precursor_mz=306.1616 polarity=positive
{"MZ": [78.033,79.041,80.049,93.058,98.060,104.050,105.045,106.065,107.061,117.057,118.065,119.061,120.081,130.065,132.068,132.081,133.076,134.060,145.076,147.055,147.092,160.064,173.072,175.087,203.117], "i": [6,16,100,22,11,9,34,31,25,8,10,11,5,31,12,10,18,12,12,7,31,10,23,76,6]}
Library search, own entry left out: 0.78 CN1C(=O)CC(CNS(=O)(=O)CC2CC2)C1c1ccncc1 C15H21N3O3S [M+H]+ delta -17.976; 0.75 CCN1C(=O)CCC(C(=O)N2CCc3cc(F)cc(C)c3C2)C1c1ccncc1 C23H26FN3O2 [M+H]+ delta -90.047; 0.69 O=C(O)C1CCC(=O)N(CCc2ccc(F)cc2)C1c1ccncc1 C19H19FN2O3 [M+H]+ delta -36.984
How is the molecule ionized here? [M+H]+
Possible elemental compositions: C8H22ClF2N7O (+0.3 ppm), C17H24NO2P (-0.5 ppm), C16H20FN3O2 (+1.2 ppm), C13H21F2N3O3 (-2.5 ppm), C14H25FNO3P (-4.2 ppm); 20 CHNOPSFCl formulas within 10 ppm
Formula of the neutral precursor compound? C16H20FN3O2
Which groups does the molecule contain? amide; lactam; pyridine
What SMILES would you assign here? CCN1C(=O)CCC(C(=O)N2CC(F)C2)C1c1ccncc1
MS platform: Bruker timsTOF Pro 2
Collision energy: 60 eV
Collision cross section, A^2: 176.1
